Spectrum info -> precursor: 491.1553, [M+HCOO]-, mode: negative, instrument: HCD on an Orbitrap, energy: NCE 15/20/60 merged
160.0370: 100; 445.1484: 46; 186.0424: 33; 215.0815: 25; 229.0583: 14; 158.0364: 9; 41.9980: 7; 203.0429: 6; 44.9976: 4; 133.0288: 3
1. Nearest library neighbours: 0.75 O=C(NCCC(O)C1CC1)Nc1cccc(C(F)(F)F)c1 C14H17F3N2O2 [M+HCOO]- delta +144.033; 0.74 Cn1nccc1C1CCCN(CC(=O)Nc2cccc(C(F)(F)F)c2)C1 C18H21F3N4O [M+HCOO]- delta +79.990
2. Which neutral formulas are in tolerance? C22H21F3N4O3 (+1.2 ppm), C20H23F5N4S (+1.7 ppm), C27H27ClN2S (-2.8 ppm); 121 CHNOPSFCl formulas within 5 ppm
3. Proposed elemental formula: C22H21F3N4O3
4. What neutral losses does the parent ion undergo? CH2O2 (formic acid from the adduct) to 445.1484
5. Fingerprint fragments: 41.9980 = cyanate
6. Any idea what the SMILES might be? CCOc1ccc(-c2ccc(=O)n(CCNC(=O)Nc3ccc(C(F)(F)F)cc3)n2)cc1
